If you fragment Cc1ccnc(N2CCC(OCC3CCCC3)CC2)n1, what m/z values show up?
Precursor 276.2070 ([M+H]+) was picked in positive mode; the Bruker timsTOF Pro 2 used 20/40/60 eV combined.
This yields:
30-100% | 122.0718 [C6H8N3+], 148.0875 [C8H10N3+], 176.1189 [C10H14N3+]
5-30% | 93.0453 [C5H5N2+], 276.2075 [C16H26N3O+]
0-5% | 80.0502 [C5H6N+], 95.0610 [C5H7N2+], 110.0720 [C5H8N3+], 134.0720 [C7H8N3+]
